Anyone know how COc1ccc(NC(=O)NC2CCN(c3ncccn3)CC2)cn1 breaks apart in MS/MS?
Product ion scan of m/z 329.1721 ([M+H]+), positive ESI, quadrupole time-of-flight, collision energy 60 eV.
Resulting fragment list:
strong (>30%): 108.0554 [C5H6N3+] 119.0233 134.0713 [C7H8N3+] 136.0268 151.0492
medium (5-30%): 79.0291 [C4H3N2+] 81.0435 91.0286 [C5H3N2+] 106.0418 [C5H4N3+] 108.0338 [C5H4N2O+] 108.0587 110.0463 125.0729 [C6H9N2O+] 133.0645 136.0324 151.0529
CCS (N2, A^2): 183.0
